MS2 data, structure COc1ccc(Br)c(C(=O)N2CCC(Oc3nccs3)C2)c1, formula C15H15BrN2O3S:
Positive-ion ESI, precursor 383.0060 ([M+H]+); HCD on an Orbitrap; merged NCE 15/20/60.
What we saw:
78.0460	14
102.0004	4
124.0515	20
135.0437	5
169.9359	10
172.9595	3
182.9550	5
202.9700	4
212.9545	100
282.0127	33
383.0060	6
